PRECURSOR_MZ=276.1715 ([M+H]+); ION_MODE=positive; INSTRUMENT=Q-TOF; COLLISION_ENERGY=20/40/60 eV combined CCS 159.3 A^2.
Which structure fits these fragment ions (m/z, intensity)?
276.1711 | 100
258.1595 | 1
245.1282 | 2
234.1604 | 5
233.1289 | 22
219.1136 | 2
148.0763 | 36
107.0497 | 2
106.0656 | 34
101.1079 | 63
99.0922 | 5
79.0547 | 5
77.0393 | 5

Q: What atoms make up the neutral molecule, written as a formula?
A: C15H21N3O2
Q: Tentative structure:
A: CC(=O)Nc1cccc(CC(=O)N2CCN(C)CC2)c1
